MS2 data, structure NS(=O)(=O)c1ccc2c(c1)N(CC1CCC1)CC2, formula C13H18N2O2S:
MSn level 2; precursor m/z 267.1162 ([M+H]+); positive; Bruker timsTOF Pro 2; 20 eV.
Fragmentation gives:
{"mz": [117.058,118.066,119.073,182.028,199.054,267.117],
 "intensity": [4.4,85.8,76.6,40.8,99.0,100.0]}
